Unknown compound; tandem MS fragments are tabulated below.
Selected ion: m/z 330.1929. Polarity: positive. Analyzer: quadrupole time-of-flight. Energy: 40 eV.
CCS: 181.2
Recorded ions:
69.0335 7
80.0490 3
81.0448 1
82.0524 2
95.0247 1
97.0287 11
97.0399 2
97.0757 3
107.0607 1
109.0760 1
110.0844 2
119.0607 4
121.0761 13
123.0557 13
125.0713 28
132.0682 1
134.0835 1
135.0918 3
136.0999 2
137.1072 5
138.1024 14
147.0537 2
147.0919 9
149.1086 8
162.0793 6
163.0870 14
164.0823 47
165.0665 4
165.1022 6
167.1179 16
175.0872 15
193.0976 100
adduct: [M+H]+
formula: C17H23N5O2
smiles: CCc1cc(NC(=O)C2CCOC2c2nccn2CC)nc(C)n1
